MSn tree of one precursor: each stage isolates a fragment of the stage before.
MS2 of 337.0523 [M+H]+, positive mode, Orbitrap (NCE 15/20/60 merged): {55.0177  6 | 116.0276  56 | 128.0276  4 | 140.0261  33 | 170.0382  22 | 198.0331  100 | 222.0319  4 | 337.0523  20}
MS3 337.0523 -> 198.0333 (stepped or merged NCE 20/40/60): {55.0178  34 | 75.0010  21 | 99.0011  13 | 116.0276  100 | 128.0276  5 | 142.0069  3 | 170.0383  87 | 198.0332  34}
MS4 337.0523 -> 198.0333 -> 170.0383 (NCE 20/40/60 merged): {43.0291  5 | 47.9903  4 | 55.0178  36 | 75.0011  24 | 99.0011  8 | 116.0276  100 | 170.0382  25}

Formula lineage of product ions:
C14H14ClN4O2S+ -(C7H6ClN)-> C7H8N3O2S+ -(CO)-> C6H8N3OS+
Formula	C14H13ClN4O2S
Name	1-(4-chlorophenyl)-N-(5-methyl-1,3,4-thiadiazol-2-yl)-5-oxo-3-pyrrolidinecarboxamide
Smiles	Cc1nnc(NC(=O)C2CC(=O)N(c3ccc(Cl)cc3)C2)s1
